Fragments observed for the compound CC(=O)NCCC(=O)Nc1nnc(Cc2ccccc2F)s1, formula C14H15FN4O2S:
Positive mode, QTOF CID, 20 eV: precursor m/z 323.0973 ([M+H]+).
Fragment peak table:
strong (>30%): 210.0503
medium (5-30%): 114.0557 264.0610 323.0985
